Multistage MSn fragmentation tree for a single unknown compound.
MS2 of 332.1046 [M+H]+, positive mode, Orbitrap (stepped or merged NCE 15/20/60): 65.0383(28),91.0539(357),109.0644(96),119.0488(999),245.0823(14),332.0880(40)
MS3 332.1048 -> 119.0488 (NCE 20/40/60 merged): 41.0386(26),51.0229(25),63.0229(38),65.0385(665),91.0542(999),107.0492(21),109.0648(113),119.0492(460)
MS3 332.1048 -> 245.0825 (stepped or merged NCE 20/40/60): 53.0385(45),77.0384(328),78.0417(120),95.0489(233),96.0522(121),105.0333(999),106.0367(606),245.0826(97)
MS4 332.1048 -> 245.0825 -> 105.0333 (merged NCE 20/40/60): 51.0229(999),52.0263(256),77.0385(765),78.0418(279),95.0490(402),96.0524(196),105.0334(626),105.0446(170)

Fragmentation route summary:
C18H19ClNO3+ -(C10H12ClNO2)-> C8H7O+
C18H19ClNO3+ -(CH8ClO2)-> C17H11NO+ -(C10H6N)-> C7H5O+
Question: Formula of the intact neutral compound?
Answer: C18H18ClNO3
Question: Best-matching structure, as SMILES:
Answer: Cc1ccccc1C(=O)OCC(=O)NCCc1ccc(Cl)cc1
